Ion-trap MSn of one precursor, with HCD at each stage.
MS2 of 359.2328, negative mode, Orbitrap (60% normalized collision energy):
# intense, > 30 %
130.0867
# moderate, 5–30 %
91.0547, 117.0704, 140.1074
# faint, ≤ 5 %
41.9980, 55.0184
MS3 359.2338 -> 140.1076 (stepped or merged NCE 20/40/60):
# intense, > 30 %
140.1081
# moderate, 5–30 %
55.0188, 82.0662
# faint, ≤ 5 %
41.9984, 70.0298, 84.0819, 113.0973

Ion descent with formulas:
C21H31N2O3- -(C13H17NO2)-> C8H14NO-
1. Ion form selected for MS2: [M-H]-
2. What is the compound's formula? C21H32N2O3
3. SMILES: CCC(C)C(NC(=O)C(C)N1CCC(Cc2ccccc2)CC1)C(=O)O
